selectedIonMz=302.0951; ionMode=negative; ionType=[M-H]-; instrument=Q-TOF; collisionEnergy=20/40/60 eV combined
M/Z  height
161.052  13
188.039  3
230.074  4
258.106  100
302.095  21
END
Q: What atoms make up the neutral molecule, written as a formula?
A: C15H14FN3O3
Q: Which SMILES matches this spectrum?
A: c1cc(-c2cc(C(=O)N3CCCC3C(=O)O)n[nH]2)ccc1F
